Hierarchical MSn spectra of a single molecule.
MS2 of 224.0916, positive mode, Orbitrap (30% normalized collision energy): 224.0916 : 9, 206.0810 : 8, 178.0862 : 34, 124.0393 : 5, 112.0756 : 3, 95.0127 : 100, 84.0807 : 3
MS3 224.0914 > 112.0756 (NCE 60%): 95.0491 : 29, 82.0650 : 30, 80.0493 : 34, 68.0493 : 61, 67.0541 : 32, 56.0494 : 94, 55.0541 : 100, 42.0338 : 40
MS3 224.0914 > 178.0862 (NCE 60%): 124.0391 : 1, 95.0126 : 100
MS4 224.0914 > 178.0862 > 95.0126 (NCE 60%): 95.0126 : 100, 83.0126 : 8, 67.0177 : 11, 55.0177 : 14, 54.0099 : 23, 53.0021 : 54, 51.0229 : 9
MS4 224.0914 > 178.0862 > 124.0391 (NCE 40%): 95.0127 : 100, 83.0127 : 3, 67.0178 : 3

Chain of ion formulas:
C11H14NO4+ -(C5H4O3)-> C6H10NO+
C11H14NO4+ -(CH2O2)-> C10H12NO2+ -(C5H9N)-> C5H3O2+
C11H14NO4+ -(CH2O2)-> C10H12NO2+ -(C4H6)-> C6H6NO2+
PRECURSOR_TYPE:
[M+H]+
Give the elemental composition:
C11H13NO4
Report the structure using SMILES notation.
O=C(O)C1CCN(C(=O)c2ccco2)CC1
